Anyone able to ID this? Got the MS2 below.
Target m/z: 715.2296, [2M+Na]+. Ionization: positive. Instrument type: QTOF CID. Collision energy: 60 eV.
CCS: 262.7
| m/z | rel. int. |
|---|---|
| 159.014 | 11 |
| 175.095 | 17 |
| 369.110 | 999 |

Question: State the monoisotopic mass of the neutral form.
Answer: 346.1197
Question: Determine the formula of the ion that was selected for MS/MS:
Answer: C34H38Cl2N8NaO4+
Question: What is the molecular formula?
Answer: C17H19ClN4O2
Question: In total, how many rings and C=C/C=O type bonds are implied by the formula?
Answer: 10
Question: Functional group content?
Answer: amide, lactam, benzene ring, pyrazole, aryl chloride
Question: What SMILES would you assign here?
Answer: Cc1ccc(N2CCC(NC(=O)c3nn(C)c(C)c3Cl)C2=O)cc1
